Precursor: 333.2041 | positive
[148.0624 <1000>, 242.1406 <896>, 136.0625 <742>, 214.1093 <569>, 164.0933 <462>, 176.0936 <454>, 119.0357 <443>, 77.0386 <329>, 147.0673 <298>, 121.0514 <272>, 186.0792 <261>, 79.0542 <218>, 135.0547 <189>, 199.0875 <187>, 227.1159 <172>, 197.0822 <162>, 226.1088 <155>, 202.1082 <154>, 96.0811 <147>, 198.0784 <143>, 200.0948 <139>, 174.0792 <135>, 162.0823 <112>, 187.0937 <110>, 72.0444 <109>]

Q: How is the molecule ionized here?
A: [M+H]+
Q: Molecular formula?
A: C16H24N6O2
Q: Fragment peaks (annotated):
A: 242.1406 C13H16N5+; 214.1093 C11H12N5+; 164.0933 C7H10N5+; 148.0624 C6H6N5+; 136.0625 C5H6N5+
Q: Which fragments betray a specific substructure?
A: 136.0625 = protonated adenine
Q: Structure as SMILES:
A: CCn1cnc2c(N3CCCC(O)(CC(=O)N(C)C)C3)ncnc21
Q: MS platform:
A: Bruker timsTOF Pro 2
Q: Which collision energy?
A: 60 eV
Q: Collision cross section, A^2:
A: 175.9
